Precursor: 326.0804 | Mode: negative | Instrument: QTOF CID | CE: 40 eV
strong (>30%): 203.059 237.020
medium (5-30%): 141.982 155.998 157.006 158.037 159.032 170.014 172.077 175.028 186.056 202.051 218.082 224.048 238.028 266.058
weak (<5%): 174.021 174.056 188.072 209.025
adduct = [M-H]-
precursor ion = C15H17ClNO5-
formula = C15H18ClNO5
rdbe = 7
groups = carboxylic acid; amide; methoxy; benzene ring; pyrrolidine; aryl chloride
smiles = CCOc1c(Cl)cc(C(=O)N2CCCC2C(=O)O)cc1OC
